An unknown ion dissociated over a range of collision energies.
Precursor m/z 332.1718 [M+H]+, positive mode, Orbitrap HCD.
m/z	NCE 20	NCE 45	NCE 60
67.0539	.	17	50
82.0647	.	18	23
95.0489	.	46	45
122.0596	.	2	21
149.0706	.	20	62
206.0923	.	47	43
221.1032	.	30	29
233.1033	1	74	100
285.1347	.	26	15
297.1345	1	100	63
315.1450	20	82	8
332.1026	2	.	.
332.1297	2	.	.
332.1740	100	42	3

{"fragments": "315.1450 C16H19N4O3+; 297.1345 C16H17N4O2+; 285.1347 C15H17N4O2+; 233.1033 C11H13N4O2+; 221.1032 C10H13N4O2+; 206.0923 C10H12N3O2+; 95.0489 C6H7O+; 82.0647 C5H8N+", "formula": "C16H21N5O3", "smiles": "Cc1cnc2c(c1N1CCC(C(N)=O)CC1)c(=O)n(C)c(=O)n2C"}
